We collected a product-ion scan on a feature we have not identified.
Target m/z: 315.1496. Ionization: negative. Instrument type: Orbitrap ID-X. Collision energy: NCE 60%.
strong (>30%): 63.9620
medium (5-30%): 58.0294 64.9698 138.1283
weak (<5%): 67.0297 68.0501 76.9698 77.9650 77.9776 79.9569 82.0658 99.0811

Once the [M-H]- adduct is accounted for, M = 315.1496 + 1.0073 = 316.1569 Da.
Mass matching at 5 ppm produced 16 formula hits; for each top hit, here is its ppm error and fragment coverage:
C13H24N4O3S -0.1 ppm, 100%
C11H18F2N8O -0.9 ppm, 16%
C13H21F5N2O -1.7 ppm, 16%
C21H20N2O -2.2 ppm, 16%
C10H25FN4O4S -3.7 ppm, 99%
Final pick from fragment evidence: C13H24N4O3S, at -0.1 ppm, RDBE 4.
Interpreting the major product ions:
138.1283 C9H16N-, loss of C4H7N3O3S
99.0811 C6H11O-, loss of C7H12N4O2S
68.0501 C4H6N-, loss of C9H17N3O3S
64.9698 HO2S-, loss of C13H22N4O
63.9620 O2S-, loss of C13H23N4O
Bond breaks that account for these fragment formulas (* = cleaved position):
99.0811 *OC(*)C(CC)CC
The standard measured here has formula C13H24N4O3S and structure CCC(CC)C1CC(NS(=O)(=O)c2cn(C)nn2)CCO1.
